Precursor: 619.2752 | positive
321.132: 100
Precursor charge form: [2M+Na]+
Write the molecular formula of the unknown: C16H18N4O2
Give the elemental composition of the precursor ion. C32H36N8NaO4+
Fragment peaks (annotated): 321.132 C16H18N4NaO2+
Instrument: Bruker timsTOF Pro 2
Energy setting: stepped 20/40/60 eV
Collision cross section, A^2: 241.4
